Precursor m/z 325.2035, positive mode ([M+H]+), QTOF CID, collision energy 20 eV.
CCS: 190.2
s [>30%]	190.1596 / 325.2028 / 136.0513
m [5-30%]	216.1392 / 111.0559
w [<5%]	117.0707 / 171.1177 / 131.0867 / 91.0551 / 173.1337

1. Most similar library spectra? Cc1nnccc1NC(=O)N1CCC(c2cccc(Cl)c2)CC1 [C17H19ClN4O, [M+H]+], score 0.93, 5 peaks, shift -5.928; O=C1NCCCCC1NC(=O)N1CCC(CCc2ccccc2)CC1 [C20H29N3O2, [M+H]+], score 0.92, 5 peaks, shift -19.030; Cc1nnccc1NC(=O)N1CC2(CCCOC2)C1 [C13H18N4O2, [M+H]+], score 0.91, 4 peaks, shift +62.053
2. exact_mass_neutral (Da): 324.1950
3. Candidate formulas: C16H33FOS2 (+1.7 ppm), C18H29ClN2O (-1.9 ppm), C19H24N4O (+3.7 ppm), C15H30ClFN2O2 (-5.4 ppm); 22 CHNOPSFCl formulas within 10 ppm
4. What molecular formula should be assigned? C19H24N4O
5. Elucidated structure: Cc1nnccc1NC(=O)N1CCC(CCc2ccccc2)CC1
